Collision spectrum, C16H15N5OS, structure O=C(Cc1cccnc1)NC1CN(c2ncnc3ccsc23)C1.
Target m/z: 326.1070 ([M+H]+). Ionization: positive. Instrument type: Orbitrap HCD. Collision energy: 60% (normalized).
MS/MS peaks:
tall, 30-100%: 56.0493 [C3H6N+], 92.0492 [C6H6N+], 164.0275 [C7H6N3S+], 190.0432 [C9H8N3S+], 233.0492 [C10H9N4OS+]. medium, 5-30%: 94.0649 [C6H8N+], 119.0601 [C7H7N2+], 120.0442 [C7H6NO+], 135.0009 [C6H3N2S+], 152.0274 [C6H6N3S+], 178.0432 [C8H8N3S+], 207.0698 [C9H11N4S+]. short, 0-5%: 65.0384, 93.0570 [C6H7N+], 137.0166 [C6H5N2S+], 163.0322 [C8H7N2S+].
